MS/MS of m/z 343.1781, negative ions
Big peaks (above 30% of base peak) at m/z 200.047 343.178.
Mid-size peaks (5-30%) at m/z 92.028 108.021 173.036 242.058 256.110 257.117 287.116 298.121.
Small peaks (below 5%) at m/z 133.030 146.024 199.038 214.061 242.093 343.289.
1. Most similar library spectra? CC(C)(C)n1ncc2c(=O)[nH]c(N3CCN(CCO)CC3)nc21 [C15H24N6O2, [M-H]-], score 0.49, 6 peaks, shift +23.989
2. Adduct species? [M-H]-
3. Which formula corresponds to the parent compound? C18H24N4O3
4. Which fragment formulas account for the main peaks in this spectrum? 298.121 C16H16N3O3-; 287.116 C14H15N4O3-; 256.110 C14H14N3O2-; 242.058 C12H8N3O3-; 200.047 C10H6N3O2-; 108.021 C4H2N3O-; 92.028 C4H2N3-
5. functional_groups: amide, benzene ring, pyrazole
6. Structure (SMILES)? CN(C)C(=O)COc1cccc(C(=O)Nc2ccn(C(C)(C)C)n2)c1
7. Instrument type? Bruker timsTOF Pro 2
8. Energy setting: 20/40/60 eV combined
9. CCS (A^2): 191.0
